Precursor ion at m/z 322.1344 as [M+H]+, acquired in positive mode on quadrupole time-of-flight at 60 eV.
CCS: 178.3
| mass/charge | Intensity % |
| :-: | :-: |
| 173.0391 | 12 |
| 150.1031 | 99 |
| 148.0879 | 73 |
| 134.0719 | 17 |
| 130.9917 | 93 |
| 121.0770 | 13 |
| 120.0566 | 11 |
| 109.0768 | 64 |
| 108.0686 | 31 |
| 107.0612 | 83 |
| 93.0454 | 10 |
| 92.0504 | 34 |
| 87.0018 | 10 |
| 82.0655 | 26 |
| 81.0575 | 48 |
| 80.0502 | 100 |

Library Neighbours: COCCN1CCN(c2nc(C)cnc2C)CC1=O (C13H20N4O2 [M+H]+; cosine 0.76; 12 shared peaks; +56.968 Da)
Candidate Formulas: C14H19N5O2S (+3.7 ppm), C11H23ClF3N3S (+5.6 ppm), C11H17F2N5O4 (+7.0 ppm), C13H23NO6S (+7.8 ppm); 44 CHNOPSFCl formulas within 10 ppm
Formula: C14H19N5O2S
Fragments: 150.1031 C8H12N3+; 148.0879 C8H10N3+; 130.9917 C3H3N2O2S+; 107.0612 C6H7N2+; 80.0502 C5H6N+
Groups: sulfonamide; imidazole; pyrimidine
Smiles: Cc1nc(NS(=O)(=O)c2cn(C(C)C)cn2)cc(C2CC2)n1
